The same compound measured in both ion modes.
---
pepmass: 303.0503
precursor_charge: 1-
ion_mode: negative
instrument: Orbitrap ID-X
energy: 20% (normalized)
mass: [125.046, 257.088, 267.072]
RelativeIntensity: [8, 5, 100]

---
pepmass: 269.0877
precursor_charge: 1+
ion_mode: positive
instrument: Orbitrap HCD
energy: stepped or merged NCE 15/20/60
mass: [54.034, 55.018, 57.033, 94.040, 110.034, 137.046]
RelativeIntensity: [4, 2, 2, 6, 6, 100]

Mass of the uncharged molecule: 268.0809 from 303.0503 as [M+Cl]-; 268.0804 from 269.0877 as [M+H]+.
{"formula": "C10H12N4O5", "fragments": "from the [M+H]+ precursor, 137.046 C5H5N4O+", "smiles": "OCC1OC(n2ncc3c(O)ncnc32)C(O)C1O", "name": "(2R,3S,4R,5R)-2-(hydroxymethyl)-5-(4-hydroxypyrazolo[3,4-d]pyrimidin-1-yl)oxolane-3,4-diol"}
